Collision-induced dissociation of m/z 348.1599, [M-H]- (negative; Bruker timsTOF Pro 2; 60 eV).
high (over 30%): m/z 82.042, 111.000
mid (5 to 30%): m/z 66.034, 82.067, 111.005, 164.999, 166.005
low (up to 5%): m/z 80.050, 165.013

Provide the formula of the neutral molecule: C17H24ClN5O
What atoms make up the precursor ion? C17H23ClN5O-
Annotated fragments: 166.005 C8H5ClNO-, 165.013 C9H6ClO-, 111.000 C6H4Cl-, 82.067 C5H8N-, 82.042 C3H4N3-
IHD? 8
Give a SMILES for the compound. CC(C)CC(NC(=O)N(C)Cc1ncnn1C)c1ccc(Cl)cc1
